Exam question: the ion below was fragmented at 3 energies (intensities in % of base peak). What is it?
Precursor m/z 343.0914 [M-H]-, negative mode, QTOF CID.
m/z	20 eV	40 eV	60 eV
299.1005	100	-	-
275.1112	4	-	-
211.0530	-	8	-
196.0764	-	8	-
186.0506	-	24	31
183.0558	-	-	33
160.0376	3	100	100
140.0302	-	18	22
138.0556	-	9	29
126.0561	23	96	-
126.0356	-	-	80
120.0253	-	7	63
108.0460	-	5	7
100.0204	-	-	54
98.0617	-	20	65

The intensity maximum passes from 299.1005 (C14H14F3N2O2-) at low energy to 160.0376 (C7H5F3N-) at high energy.
1. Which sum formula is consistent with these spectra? C15H15F3N2O4
2. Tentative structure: CC(C(=O)O)C(=O)NC1CCN(c2ccccc2C(F)(F)F)C1=O
3. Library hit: 2-methyl-2-({2-oxo-1-[2-(trifluoromethyl)phenyl]pyrrolidin-3-yl}carbamoyl)acetic acid
